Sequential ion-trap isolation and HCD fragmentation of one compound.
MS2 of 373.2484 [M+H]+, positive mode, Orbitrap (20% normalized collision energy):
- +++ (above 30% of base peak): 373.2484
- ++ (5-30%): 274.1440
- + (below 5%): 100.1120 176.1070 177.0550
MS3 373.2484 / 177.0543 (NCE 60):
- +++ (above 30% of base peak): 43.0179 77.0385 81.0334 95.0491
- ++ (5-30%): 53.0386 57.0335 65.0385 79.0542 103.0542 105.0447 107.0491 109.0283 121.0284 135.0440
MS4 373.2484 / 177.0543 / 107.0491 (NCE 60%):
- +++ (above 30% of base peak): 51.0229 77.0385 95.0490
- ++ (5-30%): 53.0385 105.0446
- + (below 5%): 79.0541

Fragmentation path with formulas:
C22H33N2O3+, minus C12H24N2 gives C10H9O3+, minus C3H2O2 gives C7H7O+
Empirical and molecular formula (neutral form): C22H32N2O3
SMILES: CC1CCN(C2CCC(NC(=O)CC3COc4ccccc4O3)CC2)CC1
